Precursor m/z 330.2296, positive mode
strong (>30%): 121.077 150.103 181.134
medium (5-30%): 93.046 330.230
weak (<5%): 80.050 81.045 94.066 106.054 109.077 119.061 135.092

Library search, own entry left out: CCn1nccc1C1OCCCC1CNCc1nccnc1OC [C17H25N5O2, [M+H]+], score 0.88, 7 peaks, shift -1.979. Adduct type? [M+H]+. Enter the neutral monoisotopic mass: 329.2216. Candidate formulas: C15H28FN5O2 (-1.2 ppm), C18H27N5O (+2.3 ppm), C16H32N3O2P (-2.7 ppm), C13H27F4N5 (+6.3 ppm), C17H31NO5 (+6.4 ppm); 10 CHNOPSFCl formulas within 10 ppm. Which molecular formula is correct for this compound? C18H27N5O. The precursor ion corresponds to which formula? C18H28N5O+. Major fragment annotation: 181.134 C10H17N2O+, 150.103 C8H12N3+, 121.077 C7H9N2+. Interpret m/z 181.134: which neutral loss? C8H11N3. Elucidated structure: CCn1nccc1C1OCCCC1CNC(C)c1nccnc1C. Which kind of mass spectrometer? Bruker timsTOF Pro 2. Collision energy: stepped 20/40/60 eV. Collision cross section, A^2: 178.4.
